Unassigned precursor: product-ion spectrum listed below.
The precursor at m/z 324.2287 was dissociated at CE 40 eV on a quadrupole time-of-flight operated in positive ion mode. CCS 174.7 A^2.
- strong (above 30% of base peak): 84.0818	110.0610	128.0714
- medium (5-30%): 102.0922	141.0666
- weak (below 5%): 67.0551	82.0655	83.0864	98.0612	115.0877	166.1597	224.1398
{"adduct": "[M+H]+", "formula": "C17H29N3O3", "smiles": "O=C1CC(CNC(=O)N2CCC(OC3CCCCC3)CC2)CN1"}
